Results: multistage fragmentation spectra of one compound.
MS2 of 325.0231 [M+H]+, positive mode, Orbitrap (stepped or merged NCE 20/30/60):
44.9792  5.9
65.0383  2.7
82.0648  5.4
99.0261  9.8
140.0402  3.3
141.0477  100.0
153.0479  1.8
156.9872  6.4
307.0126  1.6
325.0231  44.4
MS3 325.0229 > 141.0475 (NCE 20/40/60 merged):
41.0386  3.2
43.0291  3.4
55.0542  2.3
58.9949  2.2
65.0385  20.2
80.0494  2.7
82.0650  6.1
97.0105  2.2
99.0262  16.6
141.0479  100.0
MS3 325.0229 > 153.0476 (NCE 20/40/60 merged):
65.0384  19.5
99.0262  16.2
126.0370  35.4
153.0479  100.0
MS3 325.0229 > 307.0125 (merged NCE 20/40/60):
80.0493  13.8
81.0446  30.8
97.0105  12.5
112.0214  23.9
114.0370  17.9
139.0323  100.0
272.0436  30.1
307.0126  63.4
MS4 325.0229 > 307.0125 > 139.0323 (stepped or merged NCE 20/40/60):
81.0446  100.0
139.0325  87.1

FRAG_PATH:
C14H14ClN2OS2+ -(C8H5ClOS)-> C6H9N2S+
C14H14ClN2OS2+ -(C7H5ClOS)-> C7H9N2S+
C14H14ClN2OS2+ -(H2O)-> C14H12ClN2S2+ -(C8H5ClS)-> C6H7N2S+
Question: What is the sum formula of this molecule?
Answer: C14H13ClN2OS2
Question: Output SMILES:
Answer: O=C(CSc1ccc(Cl)cc1)Nc1nc2c(s1)CCC2
